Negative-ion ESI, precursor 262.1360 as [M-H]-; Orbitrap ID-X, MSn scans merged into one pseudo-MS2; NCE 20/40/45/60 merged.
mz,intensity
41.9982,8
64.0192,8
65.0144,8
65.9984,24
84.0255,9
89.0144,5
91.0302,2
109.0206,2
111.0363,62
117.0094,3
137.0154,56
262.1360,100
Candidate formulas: C14H18FN3O (-0.4 ppm), C16H22ClN (-3.0 ppm), C17H17N3 (+3.9 ppm), C9H18F5N3 (+4.5 ppm), C11H19F2N3O2 (-4.8 ppm)
Predicted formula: C14H18FN3O
Suggested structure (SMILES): O=C(Nc1ccc(F)nc1)N1CC2CCCC(C2)C1
